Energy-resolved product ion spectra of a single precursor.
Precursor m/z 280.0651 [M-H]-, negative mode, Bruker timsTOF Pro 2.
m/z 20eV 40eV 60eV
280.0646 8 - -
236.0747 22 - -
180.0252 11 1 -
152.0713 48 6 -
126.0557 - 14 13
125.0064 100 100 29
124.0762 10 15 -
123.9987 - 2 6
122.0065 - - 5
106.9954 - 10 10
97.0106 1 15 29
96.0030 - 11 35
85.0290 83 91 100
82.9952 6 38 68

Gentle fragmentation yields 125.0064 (C6H5OS-) as the main ion, while stronger fragmentation makes 85.0290 (C4H5O2-) the main ion.
Write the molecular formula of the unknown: C13H15NO4S. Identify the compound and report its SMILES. O=C(O)C1(C(=O)N2CCOC(c3cccs3)C2)CC1.
